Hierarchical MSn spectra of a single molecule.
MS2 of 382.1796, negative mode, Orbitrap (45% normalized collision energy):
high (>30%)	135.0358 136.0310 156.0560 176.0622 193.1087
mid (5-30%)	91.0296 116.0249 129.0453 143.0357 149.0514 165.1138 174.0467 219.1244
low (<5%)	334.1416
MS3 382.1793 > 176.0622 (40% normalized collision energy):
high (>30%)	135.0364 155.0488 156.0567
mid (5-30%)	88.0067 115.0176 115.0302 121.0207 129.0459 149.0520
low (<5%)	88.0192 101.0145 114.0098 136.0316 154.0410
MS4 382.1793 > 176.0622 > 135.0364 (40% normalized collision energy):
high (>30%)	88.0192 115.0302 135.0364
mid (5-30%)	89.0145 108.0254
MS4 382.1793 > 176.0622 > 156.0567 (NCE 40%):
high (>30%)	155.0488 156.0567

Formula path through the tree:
C19H21FN7O- -(C10H14N4O)-> C9H7FN3- -(C2H3N)-> C7H4FN2-
C19H21FN7O- -(C10H14N4O)-> C9H7FN3- -(FH)-> C9H6N3-
How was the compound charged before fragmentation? [M-H]-
Formula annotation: C19H22FN7O
Q: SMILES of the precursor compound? Cc1nc(C(=O)N(C)C)nc(N2CCC(Nc3ncc(C#N)cc3F)C2)c1C
